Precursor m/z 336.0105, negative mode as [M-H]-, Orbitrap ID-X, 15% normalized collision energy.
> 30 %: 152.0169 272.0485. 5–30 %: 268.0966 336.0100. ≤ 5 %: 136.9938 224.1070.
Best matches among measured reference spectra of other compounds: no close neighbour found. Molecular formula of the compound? C13H11N3O4S2. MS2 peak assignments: 272.0485 C13H10N3O2S-, 152.0169 C7H6NOS-, 136.9938 C6H3NOS-. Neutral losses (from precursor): O2S (sulfur dioxide) to 272.0485. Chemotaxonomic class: Carboxylic acids and derivatives / Amino acids, peptides, and analogues. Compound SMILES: CN1C(C(=O)Nc2ccccn2)=C(O)c2sccc2S1(=O)=O. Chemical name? tenoxicam.
